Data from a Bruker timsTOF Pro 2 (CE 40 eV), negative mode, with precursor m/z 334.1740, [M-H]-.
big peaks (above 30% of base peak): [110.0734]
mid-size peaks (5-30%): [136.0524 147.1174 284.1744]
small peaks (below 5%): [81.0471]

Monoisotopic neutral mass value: 335.1809. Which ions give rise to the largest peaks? 284.1744 C17H22N3O-; 147.1174 C11H15-; 136.0524 C6H6N3O-. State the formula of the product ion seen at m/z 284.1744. C17H22N3O-. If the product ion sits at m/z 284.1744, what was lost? CF2. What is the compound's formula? C18H23F2N3O. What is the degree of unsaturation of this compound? 8. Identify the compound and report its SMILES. C(=O)(NCCc1nccn1C(F)F)C(c1ccccc1)C(C)CC.
